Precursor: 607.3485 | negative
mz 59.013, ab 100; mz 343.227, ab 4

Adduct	[M+HCOO]-
Formula	C32H50O8
Np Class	Terpenoids; Triterpenoids; Cucurbitane triterpenoids
Smiles	CC(=O)OC(C)(C)CCC(=O)C(C)(O)C1C(O)CC2(C)C3CC=C4C(CC(O)C(O)C4(C)C)C3(C)C(=O)CC12C
Name	Cucurbitacin IIa
Main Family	Cucurbitaceae
Instrument	Orbitrap ID-X
Collision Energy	NCE 60%
